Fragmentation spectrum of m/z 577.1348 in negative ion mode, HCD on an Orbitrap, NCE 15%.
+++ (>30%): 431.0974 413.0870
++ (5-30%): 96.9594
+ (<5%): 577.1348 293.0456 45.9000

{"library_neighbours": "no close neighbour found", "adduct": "[M-H]-", "formula": "C30H26O12", "fragments": "431.0974 C21H19O10-; 413.0870 C21H17O9-; 293.0456 C17H9O5-", "np_class": "Shikimates and Phenylpropanoids / Flavonoids / Flavones", "smiles": "c1(O)ccc(C=CC(=O)OC2C(c3c(O)cc(O)c4c(=O)cc(-c5ccc(O)cc5)oc34)OC(CO)C(O)C2O)cc1", "name": "Vitexin 2''-O-p-coumarate", "main_family": "Fabaceae"}
